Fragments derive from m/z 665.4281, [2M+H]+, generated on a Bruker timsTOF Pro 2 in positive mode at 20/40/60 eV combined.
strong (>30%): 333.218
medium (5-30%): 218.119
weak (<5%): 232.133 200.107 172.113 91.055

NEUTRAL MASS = 332.2100
FORMULA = C19H28N2O3
RDBE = 7
GROUPS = amide, alcohol, tertiary amine, benzene ring, morpholine, pyrrolidine
SMILES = CC1CN(Cc2ccc(C(=O)N3CCCC3CO)cc2)CC(C)O1
